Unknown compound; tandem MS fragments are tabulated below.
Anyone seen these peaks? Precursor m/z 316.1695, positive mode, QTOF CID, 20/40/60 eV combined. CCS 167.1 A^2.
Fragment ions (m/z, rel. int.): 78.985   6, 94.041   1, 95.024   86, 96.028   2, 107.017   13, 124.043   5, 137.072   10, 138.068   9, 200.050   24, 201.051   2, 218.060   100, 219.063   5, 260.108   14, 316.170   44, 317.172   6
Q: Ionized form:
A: [M+H]+
Q: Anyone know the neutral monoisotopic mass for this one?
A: 315.1617
Q: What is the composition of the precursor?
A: C14H26N3O3S+
Q: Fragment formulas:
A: 260.108 C10H18N3O3S+; 218.060 C7H12N3O3S+; 200.050 C7H10N3O2S+; 137.072 C7H9N2O+; 124.043 C3H10NO2S+; 107.017 C3H7O2S+; 95.024 C4H3N2O+; 78.985 CH3O2S+
Q: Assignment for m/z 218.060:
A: C7H12N3O3S+
Q: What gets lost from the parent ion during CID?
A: C4H8 (butene) to 260.108
Q: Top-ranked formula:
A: C14H25N3O3S
Q: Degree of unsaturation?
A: 4
Q: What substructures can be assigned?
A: amide; pyrazole
Q: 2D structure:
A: CC(C)n1nccc1C(=O)N(CCS(C)(=O)=O)C(C)(C)C
Q: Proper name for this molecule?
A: N-tert-butyl-N-(2-methanesulfonylethyl)-1-(propan-2-yl)-1H-pyrazole-5-carboxamide
